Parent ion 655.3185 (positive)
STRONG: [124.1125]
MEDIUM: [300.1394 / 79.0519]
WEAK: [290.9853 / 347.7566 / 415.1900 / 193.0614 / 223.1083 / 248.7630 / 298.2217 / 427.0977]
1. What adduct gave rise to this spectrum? [2M+H]+
2. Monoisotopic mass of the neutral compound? 327.1558
3. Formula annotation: C16H20F3N3O
4. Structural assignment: C1CC2(CCC1NC(=O)Cc1cnccc1C(F)(F)F)CC2N
5. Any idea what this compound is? N-{1-aminospiro[2.5]octan-6-yl}-2-[4-(trifluoromethyl)pyridin-3-yl]acetamide
6. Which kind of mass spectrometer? Bruker timsTOF Pro 2
7. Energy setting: 60 eV
8. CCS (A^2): 238.0
